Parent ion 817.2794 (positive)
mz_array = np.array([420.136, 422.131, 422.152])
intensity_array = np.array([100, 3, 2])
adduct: [2M+Na]+
formula: C21H23N3O3S
instrument: Bruker timsTOF Pro 2
collision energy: 40 eV
ccs: 265.1
